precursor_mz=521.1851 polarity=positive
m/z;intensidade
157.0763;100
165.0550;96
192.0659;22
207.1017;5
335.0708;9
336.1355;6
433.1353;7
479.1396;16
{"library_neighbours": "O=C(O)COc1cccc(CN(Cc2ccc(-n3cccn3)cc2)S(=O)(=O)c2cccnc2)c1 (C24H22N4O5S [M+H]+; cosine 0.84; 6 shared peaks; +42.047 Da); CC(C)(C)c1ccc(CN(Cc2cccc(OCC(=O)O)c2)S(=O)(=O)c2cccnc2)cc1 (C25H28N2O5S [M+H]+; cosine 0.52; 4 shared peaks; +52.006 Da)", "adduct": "[M+H]+", "neutral_mass": "520.1780", "formula": "C27H28N4O5S", "class": "Azoles / Pyrazoles", "name": "Taprenepag isopropyl", "smiles": "CC(C)OC(=O)COc1cccc(CN(Cc2ccc(-n3cccn3)cc2)S(=O)(=O)c2cccnc2)c1", "instrument": "Orbitrap ID-X", "collision_energy": "NCE 30%"}
